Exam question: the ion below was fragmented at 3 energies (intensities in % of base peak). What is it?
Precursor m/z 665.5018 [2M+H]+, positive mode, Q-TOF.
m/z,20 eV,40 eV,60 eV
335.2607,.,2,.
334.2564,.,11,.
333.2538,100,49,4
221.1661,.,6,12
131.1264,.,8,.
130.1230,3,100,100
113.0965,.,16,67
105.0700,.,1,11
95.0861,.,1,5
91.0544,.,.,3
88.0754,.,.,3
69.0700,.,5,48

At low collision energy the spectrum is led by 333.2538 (C20H33N2O2+); at high energy, 130.1230 (C7H16NO+) takes over.
Q: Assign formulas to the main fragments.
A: 333.2538 C20H33N2O2+, 221.1661 C13H21N2O+, 130.1230 C7H16NO+, 113.0965 C7H13O+, 105.0700 C8H9+, 69.0700 C5H9+
Q: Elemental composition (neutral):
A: C20H32N2O2
Q: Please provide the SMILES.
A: CC1CC(NC(=O)NC(Cc2ccccc2)C(C)(C)C)CC(C)O1
